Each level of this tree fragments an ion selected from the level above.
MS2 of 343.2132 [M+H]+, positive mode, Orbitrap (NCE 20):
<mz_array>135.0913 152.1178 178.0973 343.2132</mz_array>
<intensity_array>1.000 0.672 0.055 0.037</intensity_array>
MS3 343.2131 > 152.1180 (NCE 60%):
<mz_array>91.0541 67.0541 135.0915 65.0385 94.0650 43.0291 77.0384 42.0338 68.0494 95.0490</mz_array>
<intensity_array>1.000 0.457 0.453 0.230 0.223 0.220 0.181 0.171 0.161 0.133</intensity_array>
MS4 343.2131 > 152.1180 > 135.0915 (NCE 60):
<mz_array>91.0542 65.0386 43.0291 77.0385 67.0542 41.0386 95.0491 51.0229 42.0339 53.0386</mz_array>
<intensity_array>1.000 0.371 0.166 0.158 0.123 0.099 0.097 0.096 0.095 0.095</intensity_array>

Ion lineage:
C19H27N4O2+ -(C11H13NO2)-> C8H14N3+ -(H3N)-> C8H11N2+
Q: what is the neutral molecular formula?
C19H26N4O2
Predicted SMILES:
CCCCOc1ccc(NC(=O)NCc2cc(C3CC3)n(C)n2)cc1
